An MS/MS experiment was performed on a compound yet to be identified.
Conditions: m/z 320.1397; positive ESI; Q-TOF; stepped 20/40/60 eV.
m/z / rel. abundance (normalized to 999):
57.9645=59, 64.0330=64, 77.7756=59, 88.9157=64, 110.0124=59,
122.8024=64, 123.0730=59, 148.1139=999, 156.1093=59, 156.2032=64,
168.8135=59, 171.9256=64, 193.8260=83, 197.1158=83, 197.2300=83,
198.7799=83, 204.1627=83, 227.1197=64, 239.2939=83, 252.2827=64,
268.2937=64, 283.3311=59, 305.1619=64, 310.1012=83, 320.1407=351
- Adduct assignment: [M+H]+
- State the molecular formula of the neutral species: C19H17N3O2
- Structure, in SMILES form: Cc1ccc2c(c1)N(C(=O)c1n[nH]c3ccccc3c1=O)CCC2
